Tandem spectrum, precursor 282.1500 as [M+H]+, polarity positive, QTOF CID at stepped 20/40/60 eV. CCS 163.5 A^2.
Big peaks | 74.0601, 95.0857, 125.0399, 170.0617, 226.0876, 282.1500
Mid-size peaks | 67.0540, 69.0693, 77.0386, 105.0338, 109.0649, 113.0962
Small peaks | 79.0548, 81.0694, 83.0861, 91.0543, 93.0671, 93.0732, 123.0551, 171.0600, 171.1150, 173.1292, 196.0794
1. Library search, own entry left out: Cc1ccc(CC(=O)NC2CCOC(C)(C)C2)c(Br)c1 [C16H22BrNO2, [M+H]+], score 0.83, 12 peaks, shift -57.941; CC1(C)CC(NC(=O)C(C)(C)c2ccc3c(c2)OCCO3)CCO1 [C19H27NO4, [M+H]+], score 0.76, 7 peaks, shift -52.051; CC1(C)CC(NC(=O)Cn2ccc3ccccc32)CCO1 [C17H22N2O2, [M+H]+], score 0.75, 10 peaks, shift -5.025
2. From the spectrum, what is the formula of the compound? C15H20FNO3
3. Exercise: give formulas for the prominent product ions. 226.0876 C11H13FNO3+; 170.0617 C8H9FNO2+; 125.0399 C7H6FO+; 95.0857 C7H11+; 74.0601 C3H8NO+
4. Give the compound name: N-(2,2-dimethyloxan-4-yl)-2-(3-fluoro-4-hydroxyphenyl)acetamide
5. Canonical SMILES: O=C(Cc1ccc(O)c(F)c1)NC1CCOC(C)(C)C1
